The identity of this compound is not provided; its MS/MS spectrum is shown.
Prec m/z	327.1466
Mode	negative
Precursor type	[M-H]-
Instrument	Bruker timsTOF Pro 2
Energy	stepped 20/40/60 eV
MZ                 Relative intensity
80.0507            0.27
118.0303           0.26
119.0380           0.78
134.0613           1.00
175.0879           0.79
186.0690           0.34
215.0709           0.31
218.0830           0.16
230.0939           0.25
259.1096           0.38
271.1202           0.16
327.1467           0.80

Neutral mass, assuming [M-H]-: 327.1466 + 1.0073 = 328.1539 Da.
Even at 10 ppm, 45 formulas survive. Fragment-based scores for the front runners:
C17H20N4O3 +1.0 ppm, 100%
C10H20N10OS -1.1 ppm, 100%
C12H21ClN8O +3.6 ppm, 88%
Candidate C17H20N4O3 preferred (+1.0 ppm, RDBE 10); candidates such as C10H20N10OS achieve the same coverage only with more heteroatom kinds.
With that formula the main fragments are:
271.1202 C14H15N4O2-, loss of C3H4O
186.0690 C10H8N3O-, loss of C7H11NO2
175.0879 C10H11N2O-, loss of C7H8N2O2
118.0303 C7H4NO-, loss of C10H15N3O2
80.0507 C5H6N-, loss of C12H13N3O3
Conclusion: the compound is c1c(C(C)C)nc2onc(C)c2c1C(=O)Nc1c(C)noc1CC, formula C17H20N4O3.
